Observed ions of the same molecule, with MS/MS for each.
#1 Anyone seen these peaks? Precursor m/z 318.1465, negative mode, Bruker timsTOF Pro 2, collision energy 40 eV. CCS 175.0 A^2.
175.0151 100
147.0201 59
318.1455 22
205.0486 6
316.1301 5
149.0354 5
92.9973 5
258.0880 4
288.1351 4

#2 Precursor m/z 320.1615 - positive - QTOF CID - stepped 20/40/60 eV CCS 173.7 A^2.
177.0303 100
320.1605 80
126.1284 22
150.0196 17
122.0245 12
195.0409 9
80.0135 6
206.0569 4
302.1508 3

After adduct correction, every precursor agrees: 319.1538 from 318.1465 as [M-H]-; 319.1542 from 320.1615 as [M+H]+.
FORMULA: C16H21N3O4
FRAGMENTS: from the [M+H]+ precursor, 302.1508 C16H20N3O3+; 206.0569 C9H8N3O3+; 177.0303 C8H5N2O3+; 126.1284 C8H16N+
NAME: 5-[3-(hydroxymethyl)-3-propylpyrrolidine-1-carbonyl]-6-methyl-3H,4H-furo[2,3-d]pyrimidin-4-one
SMILES: CCCC1(CO)CCN(C(=O)c2c(C)oc3nc[nH]c(=O)c23)C1
